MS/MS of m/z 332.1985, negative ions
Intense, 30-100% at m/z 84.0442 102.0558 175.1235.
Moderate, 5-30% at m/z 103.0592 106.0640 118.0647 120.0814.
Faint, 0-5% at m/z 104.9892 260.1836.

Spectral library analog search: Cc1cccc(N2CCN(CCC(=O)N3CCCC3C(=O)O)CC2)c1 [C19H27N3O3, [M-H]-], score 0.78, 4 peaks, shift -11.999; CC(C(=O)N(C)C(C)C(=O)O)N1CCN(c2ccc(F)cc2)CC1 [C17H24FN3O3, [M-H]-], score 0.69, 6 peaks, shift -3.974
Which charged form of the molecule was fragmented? [M-H]-
Possible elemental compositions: C18H27N3O3 (+1.6 ppm), C16H24FN7 (-5.8 ppm), C18H30ClF2N (+6.9 ppm); 18 CHNOPSFCl formulas within 10 ppm
Which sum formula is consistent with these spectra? C18H27N3O3
Any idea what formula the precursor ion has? C18H26N3O3-
Q: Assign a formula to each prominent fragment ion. 175.1235 C11H15N2-; 102.0558 C4H8NO2-; 84.0442 C4H6NO-
SMILES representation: Cc1cccc(N2CCN(CCC(=O)N(C)CCC(=O)O)CC2)c1
MS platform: Bruker timsTOF Pro 2
Which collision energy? 40 eV
CCS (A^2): 211.8
